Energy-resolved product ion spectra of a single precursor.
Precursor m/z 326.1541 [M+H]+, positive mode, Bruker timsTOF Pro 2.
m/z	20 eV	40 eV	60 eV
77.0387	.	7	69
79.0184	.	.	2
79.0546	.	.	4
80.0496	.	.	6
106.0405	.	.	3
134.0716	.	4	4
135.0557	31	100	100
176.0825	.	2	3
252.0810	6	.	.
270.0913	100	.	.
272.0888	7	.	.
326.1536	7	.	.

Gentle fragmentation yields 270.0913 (C11H16N3O3S+) as the main ion, while stronger fragmentation makes 135.0557 (C7H7N2O+) the main ion.
{"fragments": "270.0913 C11H16N3O3S+; 135.0557 C7H7N2O+", "formula": "C15H23N3O3S", "smiles": "CC(C)(C)n1nc(C2CC2)cc1C(=O)NC1CCS(=O)(=O)C1"}
